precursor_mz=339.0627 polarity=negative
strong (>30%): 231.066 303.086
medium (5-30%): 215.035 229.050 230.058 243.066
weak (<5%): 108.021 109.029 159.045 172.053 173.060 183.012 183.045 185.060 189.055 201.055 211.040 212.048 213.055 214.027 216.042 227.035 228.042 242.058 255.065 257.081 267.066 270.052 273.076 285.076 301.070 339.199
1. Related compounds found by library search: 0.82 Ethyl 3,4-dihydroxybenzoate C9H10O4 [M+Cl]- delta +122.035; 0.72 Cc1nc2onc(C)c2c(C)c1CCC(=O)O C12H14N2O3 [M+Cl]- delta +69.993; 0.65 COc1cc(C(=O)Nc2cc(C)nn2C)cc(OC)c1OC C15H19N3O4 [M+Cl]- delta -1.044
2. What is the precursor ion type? [M+Cl]-
3. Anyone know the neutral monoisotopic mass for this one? 304.0947
4. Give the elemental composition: C16H16O6
5. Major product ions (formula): 303.086 C16H15O6-; 243.066 C14H11O4-; 231.066 C13H11O4-; 230.058 C13H10O4-; 215.035 C12H7O4-
6. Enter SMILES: OCC1(O)COc2cc(O)ccc2-c2cc(O)c(O)cc2C1
7. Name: (R)-7-(Hydroxymethyl)-7,8-dihydro-6H-dibenzo[b,d]oxocine-3,7,10,11-tetraol
8. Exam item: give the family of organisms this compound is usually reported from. Fabaceae
9. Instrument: Orbitrap ID-X, MSn scans merged into one pseudo-MS2
10. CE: NCE 15/20/40/60 merged
